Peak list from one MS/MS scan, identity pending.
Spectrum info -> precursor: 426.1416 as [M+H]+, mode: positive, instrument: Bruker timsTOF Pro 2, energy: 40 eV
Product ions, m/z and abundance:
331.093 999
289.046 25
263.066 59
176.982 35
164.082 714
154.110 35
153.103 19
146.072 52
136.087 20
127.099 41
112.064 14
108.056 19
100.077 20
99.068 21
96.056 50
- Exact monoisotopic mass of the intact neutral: 425.1333
- Write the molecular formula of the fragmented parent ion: C18H22F2N5O3S+
- Major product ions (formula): 331.093 C14H17F2N2O3S+, 263.066 C10H13F2N2O2S+, 164.082 C8H10N3O+
- Write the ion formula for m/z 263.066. C10H13F2N2O2S+
- The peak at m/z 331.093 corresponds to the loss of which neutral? C4H5N3
- From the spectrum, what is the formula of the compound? C18H21F2N5O3S
- How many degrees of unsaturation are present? 10
- Functional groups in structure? amide; sulfonamide; benzene ring; piperazine; pyrimidine; aryl fluoride
- Please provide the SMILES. O=C(CCCNc1ncccn1)N1CCN(S(=O)(=O)c2ccc(F)cc2F)CC1
